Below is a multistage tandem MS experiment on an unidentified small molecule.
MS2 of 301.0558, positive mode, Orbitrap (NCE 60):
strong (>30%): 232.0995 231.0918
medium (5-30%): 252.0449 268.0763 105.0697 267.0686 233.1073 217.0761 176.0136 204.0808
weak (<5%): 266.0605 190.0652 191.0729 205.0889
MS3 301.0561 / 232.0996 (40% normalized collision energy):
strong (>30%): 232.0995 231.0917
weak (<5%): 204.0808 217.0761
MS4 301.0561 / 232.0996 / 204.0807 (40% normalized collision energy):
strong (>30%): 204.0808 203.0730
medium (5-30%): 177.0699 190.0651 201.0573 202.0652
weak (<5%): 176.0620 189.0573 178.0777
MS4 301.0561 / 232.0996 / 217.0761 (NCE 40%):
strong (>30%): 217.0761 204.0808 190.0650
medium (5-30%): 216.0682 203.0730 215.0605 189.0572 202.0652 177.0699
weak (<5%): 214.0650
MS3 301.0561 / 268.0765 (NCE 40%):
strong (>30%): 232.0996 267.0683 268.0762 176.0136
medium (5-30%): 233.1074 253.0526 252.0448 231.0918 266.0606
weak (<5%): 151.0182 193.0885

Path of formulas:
C16H14ClN2S+, minus HS gives C16H13ClN2+
PRECURSOR_TYPE: [M+H]+
So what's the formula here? C16H13ClN2S
Structure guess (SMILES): Cc1ccccc1C1=NCC(=S)Nc2ccc(Cl)cc21
